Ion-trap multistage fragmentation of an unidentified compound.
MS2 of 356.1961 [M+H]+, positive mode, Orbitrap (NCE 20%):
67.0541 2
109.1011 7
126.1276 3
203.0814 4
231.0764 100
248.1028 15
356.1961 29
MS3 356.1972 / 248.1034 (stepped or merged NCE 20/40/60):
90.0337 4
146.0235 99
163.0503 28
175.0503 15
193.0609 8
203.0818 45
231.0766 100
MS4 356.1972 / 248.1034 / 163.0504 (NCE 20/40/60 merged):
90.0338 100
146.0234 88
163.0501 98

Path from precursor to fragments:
C20H26N3O3+, minus C8H12 gives C12H14N3O3+, minus C4H7NO gives C8H7N2O2+
Formula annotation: C20H25N3O3
Structural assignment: O=C(CCCn1c(=O)[nH]c2ccccc2c1=O)NCCC1=CCCCC1
